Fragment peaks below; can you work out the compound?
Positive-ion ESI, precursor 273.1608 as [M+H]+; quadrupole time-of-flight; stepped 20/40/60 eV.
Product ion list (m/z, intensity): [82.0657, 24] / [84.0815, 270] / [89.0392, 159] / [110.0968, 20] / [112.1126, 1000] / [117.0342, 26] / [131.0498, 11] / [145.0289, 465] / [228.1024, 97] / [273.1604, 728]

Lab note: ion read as [M+H]+, so M = 273.1608 - 1.0073 = 272.1535 Da.
Elemental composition C16H20N2O2 (+3.8 ppm, RDBE 8), picked from 15 formulas within 10 ppm.
Fragment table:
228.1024 C14H14NO2+, loss of dimethylamine or ethylamine (C2H7N)
145.0289 C9H5O2+, loss of C7H16N2
112.1126 C7H14N+, loss of C9H7NO2
89.0392 C7H5+, loss of C9H16N2O2
84.0815 C5H10N+, loss of C11H11NO2; tetrahydropyridinium (piperidine type)
Candidate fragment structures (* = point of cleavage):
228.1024 *CCCC(C*)NC(=O)c1coc2ccccc12
145.0289 *C(=O)c1coc2ccccc12
112.1126 *C1CCCN(CC)C1
The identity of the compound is CCN1CCCC(NC(=O)c2coc3ccccc23)C1, formula C16H20N2O2.
